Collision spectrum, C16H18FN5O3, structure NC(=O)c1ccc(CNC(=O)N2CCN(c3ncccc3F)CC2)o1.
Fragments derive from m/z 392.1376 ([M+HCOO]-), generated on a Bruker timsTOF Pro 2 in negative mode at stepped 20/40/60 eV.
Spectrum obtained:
peaks <- data.frame(mz = c(346.1334, 180.0941, 165.0304, 160.0878, 111.0356, 93.0456),
  intensity = c(1000, 451, 311, 92, 66, 23))
CCS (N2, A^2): 193.0
